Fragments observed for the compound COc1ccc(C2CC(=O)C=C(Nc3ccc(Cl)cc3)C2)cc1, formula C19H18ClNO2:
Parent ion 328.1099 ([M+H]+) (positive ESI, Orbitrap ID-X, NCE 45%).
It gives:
- major: 161.0596 / 194.0367 / 201.0909 / 220.0524 / 328.1096
- moderate: 121.0647 / 133.0647 / 152.0260 / 158.0725 / 170.0726 / 173.0961 / 183.0805
